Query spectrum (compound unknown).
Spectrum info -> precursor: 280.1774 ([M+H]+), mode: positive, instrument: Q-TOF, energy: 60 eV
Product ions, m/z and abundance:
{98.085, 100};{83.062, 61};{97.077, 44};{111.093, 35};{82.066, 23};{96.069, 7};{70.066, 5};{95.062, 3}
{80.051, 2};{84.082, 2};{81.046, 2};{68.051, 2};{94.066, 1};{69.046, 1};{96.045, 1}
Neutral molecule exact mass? 279.1695
Annotate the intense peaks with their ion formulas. 98.085 C5H10N2+; 97.077 C5H9N2+; 83.062 C4H7N2+
For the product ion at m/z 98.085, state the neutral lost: C8H12N3O2
Neutral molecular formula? C13H21N5O2
What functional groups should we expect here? amide, tertiary amine, piperazine
Record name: 2-{4-[(5-methyl-1,3,4-oxadiazol-2-yl)methyl]piperazin-1-yl}-N-(prop-2-en-1-yl)acetamide
Deduced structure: C=CCNC(=O)CN1CCN(Cc2nnc(C)o2)CC1
